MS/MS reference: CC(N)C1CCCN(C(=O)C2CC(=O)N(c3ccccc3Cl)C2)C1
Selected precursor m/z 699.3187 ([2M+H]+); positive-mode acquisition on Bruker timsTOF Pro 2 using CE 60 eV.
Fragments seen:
# m/z,I(rel),Ion
112.113,446,C7H14N+
140.027,312,C7H7ClN+
194.118,325,C11H16NO2+
211.145,559,C11H19N2O2+
350.164,999,C18H25ClN3O2+
CCS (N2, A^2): 251.0
